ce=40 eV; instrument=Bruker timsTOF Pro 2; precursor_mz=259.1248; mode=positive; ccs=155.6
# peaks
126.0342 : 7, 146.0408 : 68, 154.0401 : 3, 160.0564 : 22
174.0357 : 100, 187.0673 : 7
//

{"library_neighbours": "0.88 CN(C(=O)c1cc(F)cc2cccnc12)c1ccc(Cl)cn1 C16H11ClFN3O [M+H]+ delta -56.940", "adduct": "[M+H]+", "neutral_mass": "258.1168", "candidate_formulas": "C17H19Cl (0.0 ppm), C15H15FN2O (+2.6 ppm), C14H20ClFO (-4.4 ppm), C10H18N4O2S (+9.6 ppm); 15 CHNOPSFCl formulas within 10 ppm", "formula": "C15H15FN2O", "rdbe": "9", "groups": "amide; benzene ring; pyridine; aryl fluoride", "smiles": "CN(CC1CC1)C(=O)c1cc(F)cc2cccnc12"}
